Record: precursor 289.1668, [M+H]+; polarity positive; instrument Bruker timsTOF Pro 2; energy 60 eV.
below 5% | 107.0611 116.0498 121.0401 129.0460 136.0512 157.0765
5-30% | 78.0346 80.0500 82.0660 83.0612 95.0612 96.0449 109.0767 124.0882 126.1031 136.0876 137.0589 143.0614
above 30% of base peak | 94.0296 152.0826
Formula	C15H20N4O2
Smiles	Cc1nn(C)c(C)c1NC(=O)c1cccc(OC(C)C)n1
Name	6-(propan-2-yloxy)-N-(1,3,5-trimethyl-1H-pyrazol-4-yl)pyridine-2-carboxamide
